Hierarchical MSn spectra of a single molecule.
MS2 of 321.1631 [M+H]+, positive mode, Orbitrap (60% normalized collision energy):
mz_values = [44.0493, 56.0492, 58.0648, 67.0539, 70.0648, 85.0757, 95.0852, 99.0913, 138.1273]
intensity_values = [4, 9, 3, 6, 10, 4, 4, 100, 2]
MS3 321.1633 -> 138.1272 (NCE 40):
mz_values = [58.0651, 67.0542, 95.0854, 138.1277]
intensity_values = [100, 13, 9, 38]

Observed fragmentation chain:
C17H25N2O2S+ -(C8H9NO2S)-> C9H16N+
Give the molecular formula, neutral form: C17H24N2O2S
Proposed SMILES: O=S(=O)(c1ccccc1)N1CCN(CC2CC=CCC2)CC1
Identified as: 1-(cyclohex-3-en-1-ylmethyl)-4-(phenylsulfonyl)piperazine
